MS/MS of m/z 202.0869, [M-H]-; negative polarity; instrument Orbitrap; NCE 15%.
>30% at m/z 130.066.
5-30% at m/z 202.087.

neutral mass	203.0946
formula	C12H13NO2
fragments	130.066 C9H8N-
smiles	Cc1ccc2c(ccn2CCC(=O)O)c1
